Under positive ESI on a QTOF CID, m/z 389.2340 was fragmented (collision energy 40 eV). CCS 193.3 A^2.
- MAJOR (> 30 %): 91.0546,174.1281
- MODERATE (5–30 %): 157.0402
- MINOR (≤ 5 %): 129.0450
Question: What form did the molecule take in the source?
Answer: [M+H]+
Question: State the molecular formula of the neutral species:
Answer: C24H28N4O
Question: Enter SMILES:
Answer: CCCN(C(=O)c1cccc2nccnc12)C1CCN(Cc2ccccc2)CC1
Question: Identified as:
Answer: N-(1-benzylpiperidin-4-yl)-N-propylquinoxaline-5-carboxamide
